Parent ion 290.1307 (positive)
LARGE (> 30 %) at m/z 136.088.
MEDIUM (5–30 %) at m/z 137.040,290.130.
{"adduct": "[M+H]+", "neutral_mass": "289.1227", "candidate_formulas": "C15H16FN3O2 (+2.7 ppm), C15H19N3OS (-5.0 ppm), C8H21F2N5S2 (+9.6 ppm); 25 CHNOPSFCl formulas within 10 ppm", "formula": "C15H16FN3O2", "fragments": "137.040 C8H6FO+", "name": "(4-cyclopropyl-5-methyl-4H-1,2,4-triazol-3-yl)methyl 4-fluoro-3-methylbenzoate", "smiles": "c1c(C(=O)OCc2nnc(C)n2C2CC2)ccc(F)c1C", "instrument": "Bruker timsTOF Pro 2", "collision_energy": "20 eV", "ccs": "169.2"}
